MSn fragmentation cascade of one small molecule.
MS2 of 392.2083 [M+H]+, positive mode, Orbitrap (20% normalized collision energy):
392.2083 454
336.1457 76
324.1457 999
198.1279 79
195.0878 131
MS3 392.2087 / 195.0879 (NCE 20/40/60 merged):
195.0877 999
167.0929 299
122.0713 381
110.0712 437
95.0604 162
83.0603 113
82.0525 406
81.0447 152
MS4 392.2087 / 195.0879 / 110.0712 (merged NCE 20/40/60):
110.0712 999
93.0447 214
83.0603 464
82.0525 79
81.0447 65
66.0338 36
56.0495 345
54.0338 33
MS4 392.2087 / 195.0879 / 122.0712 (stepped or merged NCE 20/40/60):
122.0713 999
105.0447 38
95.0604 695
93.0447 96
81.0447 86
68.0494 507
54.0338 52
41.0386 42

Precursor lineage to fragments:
C22H26N5O2+, minus C14H15N gives C8H11N4O2+, minus C3H3NO2 gives C5H8N3+
C22H26N5O2+, minus C14H15N gives C8H11N4O2+, minus C2H3NO2 gives C6H8N3+
formula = C22H25N5O2
class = Indoles and derivatives / Pyrroloindoles
smiles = C=CC(C)(C)C12CC3C(=O)NC(Cc4cnc[nH]4)C(=O)N3C1Nc1ccccc12
name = 3,12-Dihydroroquefortine
main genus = Penicillium
